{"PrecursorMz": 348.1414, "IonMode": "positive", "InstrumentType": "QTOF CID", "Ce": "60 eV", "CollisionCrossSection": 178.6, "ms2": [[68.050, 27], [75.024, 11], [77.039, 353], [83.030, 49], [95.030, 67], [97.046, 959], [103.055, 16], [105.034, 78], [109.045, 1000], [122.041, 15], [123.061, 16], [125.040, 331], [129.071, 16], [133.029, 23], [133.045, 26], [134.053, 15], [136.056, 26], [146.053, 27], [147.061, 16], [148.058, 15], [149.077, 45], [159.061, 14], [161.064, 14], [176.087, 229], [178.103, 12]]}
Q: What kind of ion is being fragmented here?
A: [M+H]+
Q: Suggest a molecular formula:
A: C19H19F2NO3
Q: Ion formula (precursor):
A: C19H20F2NO3+
Q: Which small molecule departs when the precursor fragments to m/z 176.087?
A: C8H9FO3
Q: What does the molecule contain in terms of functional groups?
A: carboxylic acid; alcohol; tertiary amine; benzene ring; pyrrolidine; aryl fluoride
Q: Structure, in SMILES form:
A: O=C(O)C(c1ccccc1F)N1CCC(O)(Cc2ccc(F)cc2)C1
Q: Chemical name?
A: 2-(2-fluorophenyl)-2-{3-[(4-fluorophenyl)methyl]-3-hydroxypyrrolidin-1-yl}acetic acid
